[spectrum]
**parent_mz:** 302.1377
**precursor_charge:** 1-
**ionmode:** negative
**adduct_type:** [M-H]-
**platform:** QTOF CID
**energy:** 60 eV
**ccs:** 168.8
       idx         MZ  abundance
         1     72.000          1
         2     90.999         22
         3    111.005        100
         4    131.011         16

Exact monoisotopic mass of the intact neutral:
303.1446
Formulas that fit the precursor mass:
C8H20F3N7S (-1.1 ppm), C15H20F3NO2 (+1.2 ppm), C18H19F2NO (+5.0 ppm); 26 CHNOPSFCl formulas within 10 ppm
Elemental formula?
C15H20F3NO2
Peak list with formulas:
131.011 C6H2F3-, 111.005 C6HF2-, 90.999 C6F-
Putative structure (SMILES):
CC(C)CC(CCO)CNC(=O)c1cc(F)c(F)c(F)c1
